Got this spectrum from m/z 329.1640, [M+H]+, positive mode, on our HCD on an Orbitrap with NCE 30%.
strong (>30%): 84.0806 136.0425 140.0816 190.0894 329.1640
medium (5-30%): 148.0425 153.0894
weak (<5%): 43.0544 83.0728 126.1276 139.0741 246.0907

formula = C14H24N4O3S
smiles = CCCS(=O)(=O)N1CCCC(Oc2nccnc2N(C)C)C1
